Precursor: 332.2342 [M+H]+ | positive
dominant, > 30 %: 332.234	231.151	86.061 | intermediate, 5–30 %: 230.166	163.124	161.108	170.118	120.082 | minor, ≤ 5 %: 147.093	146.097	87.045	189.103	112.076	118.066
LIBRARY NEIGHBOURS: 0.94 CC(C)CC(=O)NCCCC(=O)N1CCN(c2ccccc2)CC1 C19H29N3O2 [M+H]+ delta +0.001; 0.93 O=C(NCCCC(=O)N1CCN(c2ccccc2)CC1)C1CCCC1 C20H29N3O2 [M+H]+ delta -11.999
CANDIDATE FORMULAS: C12H29N9S (+0.8 ppm), C19H29N3O2 (+2.9 ppm), C14H27F2N7 (-8.1 ppm); 13 CHNOPSFCl formulas within 10 ppm
FORMULA: C19H29N3O2
PRECURSOR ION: C19H30N3O2+
FRAGMENTS: 231.151 C14H19N2O+; 230.166 C14H20N3+; 163.124 C10H15N2+; 161.108 C10H13N2+; 86.061 C4H8NO+
SMILES: CC(C)(C)C(=O)NCCCC(=O)N1CCN(c2ccccc2)CC1
NAME: 2,2-dimethyl-N-[4-oxo-4-(4-phenylpiperazin-1-yl)butyl]propanamide
INSTRUMENT: Bruker timsTOF Pro 2
COLLISION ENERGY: 20/40/60 eV combined
CCS: 185.9
